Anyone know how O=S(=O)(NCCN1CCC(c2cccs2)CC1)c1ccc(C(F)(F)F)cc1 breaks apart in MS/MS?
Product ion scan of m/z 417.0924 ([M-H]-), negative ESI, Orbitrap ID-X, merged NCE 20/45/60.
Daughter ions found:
strong (>30%): 208.988 313.117 417.092
medium (5-30%): 63.962 64.970 132.045 133.053 145.026 160.037 161.021 167.054 293.111 353.130
weak (<5%): 148.056 166.047
